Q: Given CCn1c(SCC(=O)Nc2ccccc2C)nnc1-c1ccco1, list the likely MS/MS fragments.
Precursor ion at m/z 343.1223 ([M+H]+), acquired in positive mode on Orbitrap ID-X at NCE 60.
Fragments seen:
```
236.049 → 85 "C10H10N3O2S+"
208.054 → 42 "C9H10N3OS+"
196.054 → 64 "C8H10N3OS+"
194.038 → 191 "C8H8N3OS+"
180.023 → 360 "C7H6N3OS+"
168.023 → 72 "C6H6N3OS+"
149.034 → 178
146.060 → 91 "C9H8NO+"
136.051 → 75 "C6H6N3O+"
131.073 → 41 "C9H9N+"
130.065 → 37 "C9H8N+"
122.060 → 365 "C7H8NO+"
121.040 → 642
120.081 → 187 "C8H10N+"
118.065 → 110 "C8H8N+"
95.013 → 226
94.029 → 1000
93.070 → 41 "C7H9+"
93.033 → 59
65.038 → 48
```
